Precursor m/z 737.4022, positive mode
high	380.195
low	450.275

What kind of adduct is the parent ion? [2M+Na]+. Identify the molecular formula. C20H27N3O3. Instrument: Bruker timsTOF Pro 2. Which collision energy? stepped 20/40/60 eV. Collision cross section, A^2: 274.0.
